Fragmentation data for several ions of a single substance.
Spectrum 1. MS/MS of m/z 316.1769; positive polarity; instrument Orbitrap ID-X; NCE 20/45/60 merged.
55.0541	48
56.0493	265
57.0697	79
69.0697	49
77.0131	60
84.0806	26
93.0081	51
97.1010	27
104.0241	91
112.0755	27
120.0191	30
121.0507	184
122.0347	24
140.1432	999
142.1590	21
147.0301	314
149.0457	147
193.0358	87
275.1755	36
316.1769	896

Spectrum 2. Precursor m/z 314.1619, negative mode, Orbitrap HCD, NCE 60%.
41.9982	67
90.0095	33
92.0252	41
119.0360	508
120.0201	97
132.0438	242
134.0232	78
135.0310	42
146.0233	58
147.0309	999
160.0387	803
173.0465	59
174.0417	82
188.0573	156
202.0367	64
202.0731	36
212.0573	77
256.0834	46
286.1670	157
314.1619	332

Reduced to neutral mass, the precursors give 315.1696 from 316.1769 as [M+H]+, 315.1692 from 314.1619 as [M-H]-.
Deduce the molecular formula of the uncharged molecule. C16H21N5O2. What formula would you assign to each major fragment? from the [M+H]+ precursor, 149.0457 C6H5N4O+, 147.0301 C6H3N4O+, 140.1432 C9H18N+, 121.0507 C5H5N4+, 56.0493 C3H6N+. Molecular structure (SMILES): CC(C)(C)C1CCN(C(=O)c2nc3cncnc3[nH]c2=O)CC1.
